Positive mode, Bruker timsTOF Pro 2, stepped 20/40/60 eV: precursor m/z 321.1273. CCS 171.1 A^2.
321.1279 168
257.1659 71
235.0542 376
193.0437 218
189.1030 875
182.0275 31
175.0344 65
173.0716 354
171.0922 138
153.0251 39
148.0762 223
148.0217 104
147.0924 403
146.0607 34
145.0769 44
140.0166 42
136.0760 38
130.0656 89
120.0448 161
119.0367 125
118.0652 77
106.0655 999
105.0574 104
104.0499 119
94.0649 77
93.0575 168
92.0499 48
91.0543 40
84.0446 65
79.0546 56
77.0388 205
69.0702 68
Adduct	[M+H]+
Formula	C16H20N2O3S
Fragments	235.0542 C11H11N2O2S+; 189.1030 C11H13N2O+; 173.0716 C10H9N2O+; 148.0762 C9H10NO+; 147.0924 C9H11N2+; 106.0655 C7H8N+; 93.0575 C6H7N+; 77.0388 C6H5+
Smiles	N#CCCN(C(=O)CS(=O)(=O)C1CCCC1)c1ccccc1
